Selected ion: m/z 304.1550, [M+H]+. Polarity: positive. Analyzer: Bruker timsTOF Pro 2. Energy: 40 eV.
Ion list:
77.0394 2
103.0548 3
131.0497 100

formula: C17H21NO4
smiles: O=C(O)C(CNCc1cc2ccccc2o1)C1CCOCC1
